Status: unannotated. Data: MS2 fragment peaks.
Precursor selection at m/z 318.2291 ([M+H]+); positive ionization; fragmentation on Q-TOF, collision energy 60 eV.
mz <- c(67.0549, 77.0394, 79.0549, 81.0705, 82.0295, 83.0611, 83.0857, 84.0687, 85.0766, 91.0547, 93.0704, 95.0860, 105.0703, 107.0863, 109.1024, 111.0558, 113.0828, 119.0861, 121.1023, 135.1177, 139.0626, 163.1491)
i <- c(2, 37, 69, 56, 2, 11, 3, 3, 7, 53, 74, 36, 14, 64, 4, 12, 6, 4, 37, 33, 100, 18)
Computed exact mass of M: 317.2216. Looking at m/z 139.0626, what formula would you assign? C5H7N4O+. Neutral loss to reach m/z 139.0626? C12H21N. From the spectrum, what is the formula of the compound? C17H27N5O. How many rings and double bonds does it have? 7. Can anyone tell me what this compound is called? 1-[1-(adamantan-1-yl)ethyl]-3-(1,5-dimethyl-1H-1,2,3-triazol-4-yl)urea. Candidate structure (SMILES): Cc1c(NC(=O)NC(C)C23CC4CC(CC(C4)C2)C3)nnn1C.
